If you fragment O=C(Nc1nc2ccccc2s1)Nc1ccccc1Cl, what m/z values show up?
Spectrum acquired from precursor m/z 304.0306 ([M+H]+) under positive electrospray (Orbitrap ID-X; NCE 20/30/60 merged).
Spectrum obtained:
strong (>30%): 151.0323
medium (5-30%): 109.0105 124.0214 177.0118 304.0305
weak (<5%): 72.0805 92.0492
